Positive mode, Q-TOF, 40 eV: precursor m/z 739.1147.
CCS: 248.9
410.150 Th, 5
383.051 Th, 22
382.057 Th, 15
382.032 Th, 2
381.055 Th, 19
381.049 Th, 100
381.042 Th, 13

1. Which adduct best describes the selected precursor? [2M+Na]+
2. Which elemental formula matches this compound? C17H14N2O5S
